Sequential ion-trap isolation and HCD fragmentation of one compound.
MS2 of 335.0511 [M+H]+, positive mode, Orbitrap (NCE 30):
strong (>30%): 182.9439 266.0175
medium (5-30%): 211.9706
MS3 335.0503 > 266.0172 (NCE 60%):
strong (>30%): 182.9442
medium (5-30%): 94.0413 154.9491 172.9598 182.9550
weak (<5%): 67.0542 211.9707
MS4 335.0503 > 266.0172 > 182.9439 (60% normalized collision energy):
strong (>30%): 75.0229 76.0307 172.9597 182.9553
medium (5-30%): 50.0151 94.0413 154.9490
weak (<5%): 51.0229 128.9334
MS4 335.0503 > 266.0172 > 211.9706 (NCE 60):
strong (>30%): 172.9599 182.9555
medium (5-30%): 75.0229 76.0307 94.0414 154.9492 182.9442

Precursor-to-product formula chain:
C14H16BrN4O+ -(C2H3N3)-> C12H13BrNO+ -(C5H9N)-> C7H4BrO+
C14H16BrN4O+ -(C2H3N3)-> C12H13BrNO+ -(C4H6)-> C8H7BrNO+
1. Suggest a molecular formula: C14H15BrN4O
2. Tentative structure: O=C(c1cccc(Br)c1)N1CCC(n2ccnn2)CC1
